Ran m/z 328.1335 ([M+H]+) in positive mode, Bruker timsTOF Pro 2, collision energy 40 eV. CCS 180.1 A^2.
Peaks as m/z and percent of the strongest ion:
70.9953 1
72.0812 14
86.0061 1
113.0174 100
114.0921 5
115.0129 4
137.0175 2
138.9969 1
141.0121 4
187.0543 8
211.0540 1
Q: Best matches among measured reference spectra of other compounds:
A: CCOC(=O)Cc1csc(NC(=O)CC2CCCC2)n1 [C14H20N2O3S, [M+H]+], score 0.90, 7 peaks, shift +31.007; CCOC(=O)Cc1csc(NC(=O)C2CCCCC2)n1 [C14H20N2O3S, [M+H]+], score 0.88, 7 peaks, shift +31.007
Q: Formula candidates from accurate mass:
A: C14H18F5NO2 (+1.4 ppm), C16H23Cl2N3 (-2.1 ppm), C14H21N3O4S (+2.9 ppm), C9H22ClN7O2S (+5.5 ppm), C14H22ClN5S (-6.8 ppm); 50 CHNOPSFCl formulas within 10 ppm
Q: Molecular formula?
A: C14H21N3O4S
Q: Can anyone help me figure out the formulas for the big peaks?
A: 187.0543 C7H11N2O2S+, 141.0121 C5H5N2OS+, 114.0921 C6H12NO+, 113.0174 C4H5N2S+, 72.0812 C4H10N+
Q: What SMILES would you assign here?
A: CCOC(=O)Cc1csc(NC(=O)C(NC(C)=O)C(C)C)n1
Q: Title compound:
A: ethyl 2-[2-(2-acetamido-3-methylbutanamido)-1,3-thiazol-4-yl]acetate
